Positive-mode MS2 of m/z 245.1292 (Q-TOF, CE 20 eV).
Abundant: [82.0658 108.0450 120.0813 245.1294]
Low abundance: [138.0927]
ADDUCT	[M+H]+
FORMULA	C14H16N2O2
GROUPS	amide, alcohol, benzene ring
SMILES	Cc1[nH]ccc1C(=O)Nc1ccc(CCO)cc1
